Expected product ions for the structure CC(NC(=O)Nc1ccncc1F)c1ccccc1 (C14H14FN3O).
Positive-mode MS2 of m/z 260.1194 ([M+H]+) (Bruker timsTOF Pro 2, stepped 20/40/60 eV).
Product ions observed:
96.025:6, 113.052:100.
